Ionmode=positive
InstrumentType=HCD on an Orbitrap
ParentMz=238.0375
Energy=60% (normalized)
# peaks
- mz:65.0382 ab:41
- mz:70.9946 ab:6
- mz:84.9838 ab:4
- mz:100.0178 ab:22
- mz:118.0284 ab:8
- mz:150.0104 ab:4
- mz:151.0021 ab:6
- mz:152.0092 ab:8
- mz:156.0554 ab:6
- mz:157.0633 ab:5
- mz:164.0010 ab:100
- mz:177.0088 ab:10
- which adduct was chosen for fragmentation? [M+H]+
- What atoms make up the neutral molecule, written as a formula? C10H8ClN3O2
- What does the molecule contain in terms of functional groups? carboxylic acid, pyrazole, pyrimidine, aryl chloride
- Best-matching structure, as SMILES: O=C(O)c1cc(C2CC2)nc2c(Cl)cnn12
